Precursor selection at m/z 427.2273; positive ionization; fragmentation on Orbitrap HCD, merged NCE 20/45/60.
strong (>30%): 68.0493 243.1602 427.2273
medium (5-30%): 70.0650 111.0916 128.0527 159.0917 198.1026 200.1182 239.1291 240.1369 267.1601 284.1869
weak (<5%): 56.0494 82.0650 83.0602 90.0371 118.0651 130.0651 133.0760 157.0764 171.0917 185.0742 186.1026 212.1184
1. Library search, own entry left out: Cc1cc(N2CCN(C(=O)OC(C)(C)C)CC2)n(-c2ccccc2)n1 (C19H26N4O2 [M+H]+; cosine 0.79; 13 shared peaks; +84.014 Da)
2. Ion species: [M+H]+
3. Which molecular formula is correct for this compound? C22H30N6OS
4. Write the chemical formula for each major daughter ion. 284.1869 C16H22N5+; 267.1601 C16H19N4+; 243.1602 C14H19N4+; 239.1291 C14H15N4+; 200.1182 C12H14N3+; 159.0917 C10H11N2+; 70.0650 C4H8N+; 68.0493 C4H6N+
5. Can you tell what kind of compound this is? Amino acids, peptides, and analogues
6. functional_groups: amide; secondary amine; tertiary amine; thioether; benzene ring; piperazine; pyrrolidine
7. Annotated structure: Cc1cc(N2CCN(C3CNC(C(=O)N4CCSC4)C3)CC2)n(-c2ccccc2)n1
8. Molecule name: Teneligliptin
